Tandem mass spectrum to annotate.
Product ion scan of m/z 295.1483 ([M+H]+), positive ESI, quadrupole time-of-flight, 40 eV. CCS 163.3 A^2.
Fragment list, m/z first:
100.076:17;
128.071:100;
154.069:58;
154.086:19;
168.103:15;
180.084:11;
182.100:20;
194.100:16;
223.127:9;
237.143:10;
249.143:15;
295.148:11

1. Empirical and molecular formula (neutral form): C15H22N2O2S
2. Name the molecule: 3-{3-[4-(propan-2-yl)-1,3-thiazol-2-yl]piperidin-1-yl}oxolan-2-one
3. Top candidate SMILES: CC(C)c1csc(C2CCCN(C3CCOC3=O)C2)n1
